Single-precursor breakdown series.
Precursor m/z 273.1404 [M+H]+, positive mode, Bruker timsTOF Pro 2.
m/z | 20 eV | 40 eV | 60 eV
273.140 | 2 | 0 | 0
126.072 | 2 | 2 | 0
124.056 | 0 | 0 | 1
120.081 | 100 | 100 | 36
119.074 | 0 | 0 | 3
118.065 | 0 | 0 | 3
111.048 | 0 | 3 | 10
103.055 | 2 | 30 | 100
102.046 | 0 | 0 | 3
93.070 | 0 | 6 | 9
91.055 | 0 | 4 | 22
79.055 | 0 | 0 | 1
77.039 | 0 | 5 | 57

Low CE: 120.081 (C8H10N+) most intense. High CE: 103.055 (C8H7+) most intense.
Which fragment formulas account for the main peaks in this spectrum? 120.081 C8H10N+, 111.048 C6H6FN+, 103.055 C8H7+, 91.055 C7H7+, 77.039 C6H5+. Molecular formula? C16H17FN2O. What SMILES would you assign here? CN(C(=O)C(N)Cc1ccccc1)c1ccc(F)cc1.
